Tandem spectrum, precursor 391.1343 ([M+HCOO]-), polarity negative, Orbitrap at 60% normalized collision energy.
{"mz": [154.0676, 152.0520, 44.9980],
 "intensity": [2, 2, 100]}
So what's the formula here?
C15H23FN2O4S
Structure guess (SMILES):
CCOC1CCCN(S(=O)(=O)c2cc(F)ccc2NCCO)C1
